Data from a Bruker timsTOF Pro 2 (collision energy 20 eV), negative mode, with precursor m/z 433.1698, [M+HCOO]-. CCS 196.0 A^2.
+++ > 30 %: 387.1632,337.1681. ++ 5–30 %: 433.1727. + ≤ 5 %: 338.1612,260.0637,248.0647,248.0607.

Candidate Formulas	C20H22F2N4O2 (+1.3 ppm), C20H25FN4OS (-4.4 ppm), C13H25N8O4P (-5.3 ppm), C15H20F4N8 (-8.0 ppm); 100 CHNOPSFCl formulas within 10 ppm
Formula	C20H22F2N4O2
Precursor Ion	C21H23F2N4O4-
Fragments	387.1632 C20H21F2N4O2-
Groups	amide; nitrile; benzene ring; pyridine; piperidine
Smiles	CCCNC(=O)C1CCN(c2c(C#N)cnc3ccc(OC(F)F)cc23)CC1
